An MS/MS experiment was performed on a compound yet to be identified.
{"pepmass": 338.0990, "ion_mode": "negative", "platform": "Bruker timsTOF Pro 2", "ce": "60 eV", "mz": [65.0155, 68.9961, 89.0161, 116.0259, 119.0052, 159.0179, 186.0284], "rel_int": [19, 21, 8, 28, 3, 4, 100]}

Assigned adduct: [M-H]-. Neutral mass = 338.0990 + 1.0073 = 339.1063 Da.
Of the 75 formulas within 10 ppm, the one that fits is C13H12F3N7O (+2.2 ppm, RDBE 10).
Consistent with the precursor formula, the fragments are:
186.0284 C7H3F3N3-, loss of C6H8N4O
116.0259 C6H2N3-, loss of C7H9F3N4O
68.9961 CF3-, loss of C12H11N7O
Record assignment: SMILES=CCn1nncc1CNC(=O)c1cc2nccc(C(F)(F)F)n2n1; formula=C13H12F3N7O
